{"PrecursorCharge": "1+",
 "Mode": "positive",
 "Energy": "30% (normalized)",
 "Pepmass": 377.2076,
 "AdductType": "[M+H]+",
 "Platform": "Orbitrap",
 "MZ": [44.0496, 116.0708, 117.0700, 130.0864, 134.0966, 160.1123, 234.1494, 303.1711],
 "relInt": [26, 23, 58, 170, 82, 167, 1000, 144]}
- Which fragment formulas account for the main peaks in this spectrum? 303.1711 C17H23N2O3+, 234.1494 C14H20NO2+, 160.1123 C11H14N+, 134.0966 C9H12N+, 130.0864 C6H12NO2+, 117.0700 C9H9+
- Fragment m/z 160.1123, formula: C11H14N+
- How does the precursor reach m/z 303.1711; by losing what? C3H6O2
- Neutral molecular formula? C20H28N2O5
- Chemotaxonomic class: Organic acids and derivatives > Carboxylic acids and derivatives > Amino acids, peptides, and analogues
- Name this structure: enalapril
- What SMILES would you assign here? CCOC(=O)C(CCc1ccccc1)NC(C)C(=O)N1CCCC1C(=O)O
